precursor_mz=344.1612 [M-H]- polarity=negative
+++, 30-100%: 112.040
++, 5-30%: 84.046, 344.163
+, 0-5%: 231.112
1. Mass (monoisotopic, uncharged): 345.1689
2. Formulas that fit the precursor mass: C18H23N3O4 (-1.1 ppm), C15H30ClF2NOS (-5.8 ppm), C10H24FN5O7 (+7.2 ppm); 48 CHNOPSFCl formulas within 10 ppm
3. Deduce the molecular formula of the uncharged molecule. C18H23N3O4
4. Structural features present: amide, lactam, benzene ring
5. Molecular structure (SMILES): CNC(=O)C1CC(=O)N(C2CN(C(=O)COc3ccc(C)cc3)C2)C1
6. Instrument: Bruker timsTOF Pro 2
7. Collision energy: 20 eV
8. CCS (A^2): 182.1
